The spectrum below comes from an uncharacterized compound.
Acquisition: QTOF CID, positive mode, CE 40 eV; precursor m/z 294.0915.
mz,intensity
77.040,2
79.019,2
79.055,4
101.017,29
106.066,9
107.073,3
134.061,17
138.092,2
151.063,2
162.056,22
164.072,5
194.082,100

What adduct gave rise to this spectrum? [M+H]+. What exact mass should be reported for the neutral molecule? 293.0834. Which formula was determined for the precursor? C13H16N3O3S+. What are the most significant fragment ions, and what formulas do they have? 194.082 C10H12NO3+; 164.072 C9H10NO2+; 162.056 C9H8NO2+; 134.061 C8H8NO+; 106.066 C7H8N+; 101.017 C3H5N2S+. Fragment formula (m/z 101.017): C3H5N2S+. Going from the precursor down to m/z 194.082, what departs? C3H4N2S. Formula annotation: C13H15N3O3S. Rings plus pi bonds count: 8. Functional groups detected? ester, amide, methoxy, thiazole. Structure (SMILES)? CCc1[nH]c(C(=O)Nc2nccs2)c(C)c1C(=O)OC.
